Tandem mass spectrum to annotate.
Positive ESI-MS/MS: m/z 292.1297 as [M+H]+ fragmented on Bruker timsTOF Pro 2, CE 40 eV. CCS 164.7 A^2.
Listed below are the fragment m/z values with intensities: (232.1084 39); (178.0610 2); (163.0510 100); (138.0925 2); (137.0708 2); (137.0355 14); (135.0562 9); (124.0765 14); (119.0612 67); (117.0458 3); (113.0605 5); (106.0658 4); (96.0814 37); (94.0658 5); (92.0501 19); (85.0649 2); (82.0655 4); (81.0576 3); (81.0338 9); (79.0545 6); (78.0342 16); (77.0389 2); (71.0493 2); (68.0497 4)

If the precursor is [M+H]+, then M = 292.1297 - 1.0073 = 291.1224 Da.
For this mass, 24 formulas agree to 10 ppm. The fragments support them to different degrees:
C14H17N3O4 +1.8 ppm, 88%
C12H19F2N3OS +2.5 ppm, 55%
C8H18N7O3P +5.3 ppm, 72%
C12H14FN7O -6.7 ppm, 68%
Formula C14H17N3O4 matches the most product ion signal (+1.8 ppm, 8 rings plus double bonds).
Product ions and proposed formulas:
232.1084 C12H14N3O2+, loss of C2H4O2
163.0510 C8H7N2O2+, loss of C6H11NO2
137.0355 C6H5N2O2+, loss of C8H13NO2
124.0765 C7H10NO+, loss of C7H8N2O3
119.0612 C7H7N2+, loss of C7H11NO4
96.0814 C6H10N+, loss of C8H8N2O4
92.0501 C6H6N+, loss of C8H12N2O4
81.0338 C5H5O+, loss of C9H13N3O3
78.0342 C5H4N+, loss of C9H14N2O4
Which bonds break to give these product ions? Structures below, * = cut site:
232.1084 *C1(NCCn2c(=O)oc3cccnc32)CCC1
163.0510 *CCn1c(=O)oc2cccnc21
137.0355 *n1c(=O)oc2cccnc21
124.0765 *CCNC1(C(*)=O)CCC1
Assigned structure C(=O)(OC)C1(NCCn2c(=O)oc3cccnc32)CCC1; molecular formula C14H17N3O4.
